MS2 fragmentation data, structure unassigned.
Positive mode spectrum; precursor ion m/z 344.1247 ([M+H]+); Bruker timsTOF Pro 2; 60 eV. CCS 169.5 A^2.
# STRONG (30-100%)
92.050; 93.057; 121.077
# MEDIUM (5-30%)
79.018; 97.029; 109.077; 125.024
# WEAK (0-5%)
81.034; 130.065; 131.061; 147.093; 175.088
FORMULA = C17H17N3O5
SMILES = c1cccnc1CN1CC(C(=O)NCc2ccc(C(=O)O)o2)CC1=O
NAME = 5-[({5-oxo-1-[(pyridin-2-yl)methyl]pyrrolidin-3-yl}formamido)methyl]furan-2-carboxylic acid
